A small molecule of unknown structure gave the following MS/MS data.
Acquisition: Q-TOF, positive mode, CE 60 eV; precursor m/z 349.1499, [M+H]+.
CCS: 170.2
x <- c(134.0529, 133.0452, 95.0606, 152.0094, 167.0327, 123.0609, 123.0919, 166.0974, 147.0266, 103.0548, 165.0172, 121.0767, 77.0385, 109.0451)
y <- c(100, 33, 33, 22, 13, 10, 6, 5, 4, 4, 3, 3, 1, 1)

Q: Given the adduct [M+H]+, what is the neutral mass? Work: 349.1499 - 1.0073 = 348.1426 Da.
formula_candidates=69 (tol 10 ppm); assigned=C17H21FN4OS; error=+1.8 ppm; rdbe=9
The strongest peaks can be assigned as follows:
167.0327 C9H8FS+, loss of C8H14N4O
152.0094 C8H5FS+, loss of C9H17N4O
134.0529 C9H7F+, loss of C8H15N4OS
133.0452 C9H6F+, loss of C8H16N4OS
123.0919 C7H11N2+, loss of C10H11FN2OS
123.0609 C8H8F+, loss of C9H14N4OS
95.0606 C5H7N2+, loss of C12H15FN2OS
Here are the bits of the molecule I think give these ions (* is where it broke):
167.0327 *C1CCSc2c(F)cccc21
152.0094 *CCSc1c(*)cccc1F
123.0919 *CCCc1cn[nH]c1C
95.0606 *Cc1cn[nH]c1C
Best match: Cc1[nH]ncc1CCCNC(=O)NC1CCSc2c(F)cccc21 [C17H21FN4OS]
